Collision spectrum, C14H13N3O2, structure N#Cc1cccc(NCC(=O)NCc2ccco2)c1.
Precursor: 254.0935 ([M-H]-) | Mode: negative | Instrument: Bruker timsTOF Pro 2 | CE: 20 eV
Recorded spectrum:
69.035 26 C4H5O-
96.046 96 C5H6NO-
102.036 16 C7H4N-
110.060 7 C6H8NO-
117.046 58 C7H5N2-
131.062 16 C8H7N2-
136.040 25 C7H6NO2-
141.046 27 C9H5N2-
157.041 34 C9H5N2O-
172.051 15 C9H6N3O-
174.067 61 C9H8N3O-
184.051 47
194.072 47
210.066 10
236.083 20 C14H10N3O-
254.094 100 C14H12N3O2-
Collision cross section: 163.8
